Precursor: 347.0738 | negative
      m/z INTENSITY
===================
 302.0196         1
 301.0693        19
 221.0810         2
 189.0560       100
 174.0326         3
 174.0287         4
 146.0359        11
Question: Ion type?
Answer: [M+HCOO]-
Question: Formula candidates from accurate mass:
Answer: C15H14F4S (+1.2 ppm), C14H13F3O4 (-3.3 ppm), C8H14N8OS2 (+7.9 ppm); 60 CHNOPSFCl formulas within 10 ppm
Question: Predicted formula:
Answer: C14H13F3O4
Question: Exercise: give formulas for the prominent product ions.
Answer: 301.0693 C14H12F3O4-; 189.0560 C11H9O3-
Question: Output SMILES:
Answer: c12cc(OCC(O)C(F)(F)F)ccc1c(CC)cc(=O)o2
Question: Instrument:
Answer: Bruker timsTOF Pro 2
Question: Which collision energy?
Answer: 20/40/60 eV combined
Question: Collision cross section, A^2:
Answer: 175.0
